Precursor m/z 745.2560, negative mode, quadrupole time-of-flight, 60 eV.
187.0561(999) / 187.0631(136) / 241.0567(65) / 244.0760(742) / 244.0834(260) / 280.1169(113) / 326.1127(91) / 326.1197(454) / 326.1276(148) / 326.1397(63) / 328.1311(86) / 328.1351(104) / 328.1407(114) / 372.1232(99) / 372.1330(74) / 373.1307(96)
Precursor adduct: [2M-H]-. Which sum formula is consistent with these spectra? C20H20FNO5. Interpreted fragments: 328.1351 C19H19FNO3-; 326.1197 C19H17FNO3-; 187.0561 C12H8FO-. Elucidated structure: O=C(O)CN(C(=O)c1ccc(Oc2cccc(F)c2)cc1)C1CCOCC1.
